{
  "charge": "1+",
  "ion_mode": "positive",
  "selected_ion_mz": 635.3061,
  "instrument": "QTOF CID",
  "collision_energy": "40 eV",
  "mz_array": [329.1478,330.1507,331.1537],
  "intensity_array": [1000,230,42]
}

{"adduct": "[2M+Na]+", "neutral_mass": "306.1580", "formula": "C16H22N2O4"}
